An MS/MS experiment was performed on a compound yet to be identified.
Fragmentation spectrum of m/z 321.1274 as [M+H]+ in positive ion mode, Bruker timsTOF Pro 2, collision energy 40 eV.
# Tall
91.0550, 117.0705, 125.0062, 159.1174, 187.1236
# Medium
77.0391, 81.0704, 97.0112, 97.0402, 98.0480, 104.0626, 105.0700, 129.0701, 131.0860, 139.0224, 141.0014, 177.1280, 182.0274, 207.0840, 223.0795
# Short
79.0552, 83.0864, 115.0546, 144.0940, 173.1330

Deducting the [M+H]+ adduct from the precursor gives 321.1274 - 1.0073 = 320.1201 Da.
Mass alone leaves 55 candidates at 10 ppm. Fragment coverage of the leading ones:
C13H21FN2O4S -1.5 ppm, 88%
C16H20N2O3S +2.1 ppm, 100%
C10H21N6O2PS +5.3 ppm, 100%
Result: C16H20N2O3S (+2.1 ppm, RDBE 8). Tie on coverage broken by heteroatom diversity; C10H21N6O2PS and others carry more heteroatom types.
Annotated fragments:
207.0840 C12H15OS+, loss of C4H6N2O2
159.1174 C12H15+, loss of C4H6N2O3S
139.0224 C7H7OS+, loss of C9H14N2O2
131.0860 C10H11+, loss of C6H10N2O3S
125.0062 C6H5OS+, loss of C10H16N2O2
117.0705 C9H9+, loss of C7H12N2O3S
105.0700 C8H9+, loss of C8H12N2O3S
97.0112 C5H5S+, loss of C11H16N2O3
91.0550 C7H7+, loss of C9H14N2O3S; benzyl/tropylium
Which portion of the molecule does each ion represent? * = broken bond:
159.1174 *c1ccc(C2CCCCC2)cc1
The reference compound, Cc1nonc1CS(=O)(=O)c1ccc(C2CCCCC2)cc1, has the formula C16H20N2O3S.
